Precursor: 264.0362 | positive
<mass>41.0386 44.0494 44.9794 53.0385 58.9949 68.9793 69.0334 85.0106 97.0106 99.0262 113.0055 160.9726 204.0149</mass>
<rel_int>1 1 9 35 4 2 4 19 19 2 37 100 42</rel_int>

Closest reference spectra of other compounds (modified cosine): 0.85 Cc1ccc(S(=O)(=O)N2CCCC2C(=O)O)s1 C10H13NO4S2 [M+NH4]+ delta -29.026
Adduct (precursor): [M+H]+
Neutral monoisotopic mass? 263.0286
Which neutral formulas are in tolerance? C9H13NO4S2 (+1.2 ppm), C6H14FNO5S2 (-3.1 ppm), C10H12ClFNO2P (+4.2 ppm); 18 CHNOPSFCl formulas within 5 ppm
Deduce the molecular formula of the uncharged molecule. C9H13NO4S2
The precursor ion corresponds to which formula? C9H14NO4S2+
MS2 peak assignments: 204.0149 C7H10NO2S2+; 160.9726 C5H5O2S2+; 97.0106 C5H5S+; 85.0106 C4H5S+; 69.0334 C4H5O+
What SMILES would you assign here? Cc1ccc(S(=O)(=O)N(C)CCC(=O)O)s1
Instrument: Orbitrap ID-X, MSn scans merged into one pseudo-MS2
Collision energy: stepped or merged NCE 15/20/40/60
